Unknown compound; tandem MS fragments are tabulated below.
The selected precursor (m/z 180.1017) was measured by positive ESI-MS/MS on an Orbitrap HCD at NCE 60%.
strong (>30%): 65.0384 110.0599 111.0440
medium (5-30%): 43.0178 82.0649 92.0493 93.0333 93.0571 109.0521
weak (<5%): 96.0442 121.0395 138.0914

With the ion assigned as [M+H]+, the free molecule has mass 180.1017 - 1.0073 = 179.0944.
Candidate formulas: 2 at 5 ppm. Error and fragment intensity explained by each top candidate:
C10H13NO2 -1.1 ppm, 98%
C5H14ClN5 +3.6 ppm, 0%
Checked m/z 110.0599 again - fits C6H8NO+ under C10H13NO2, nothing fits under C5H14ClN5.
Assigned: C10H13NO2; ppm error -1.1; rings + double bonds 5.
How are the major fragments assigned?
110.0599 C6H8NO+, loss of C4H6O
109.0521 C6H7NO+, loss of C4H7O
93.0571 C6H7N+, loss of C4H7O2
93.0333 C6H5O+, loss of C4H9NO
92.0493 C6H6N+, loss of C4H8O2
82.0649 C5H8N+, loss of C5H6O2
65.0384 C5H5+, loss of C5H9NO2
43.0178 C2H3O+, loss of C8H11NO
The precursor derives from phenacetin (C10H13NO2), SMILES CCOc1ccc(NC(C)=O)cc1.
